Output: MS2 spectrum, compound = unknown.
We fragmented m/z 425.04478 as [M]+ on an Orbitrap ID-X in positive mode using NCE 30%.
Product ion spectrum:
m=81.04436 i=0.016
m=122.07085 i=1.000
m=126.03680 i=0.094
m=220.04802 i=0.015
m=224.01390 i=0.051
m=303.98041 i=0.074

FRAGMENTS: 303.98041 C6H12NO7P2S+; 126.03680 C6H8NS+; 122.07085 C6H8N3+
FORMULA: C12H19N4O7P2S+
CLASS: Pyrimidines and pyrimidine derivatives
GROUPS: aniline nitrogen; phosphate; thiazole; pyrimidine
NAME: thiamine diphosphate
SMILES: Cc1ncc(C[n+]2csc(CCOP(=O)(O)OP(=O)(O)O)c2C)c(N)n1
REPORTED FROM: Escherichia coli, Homo sapiens
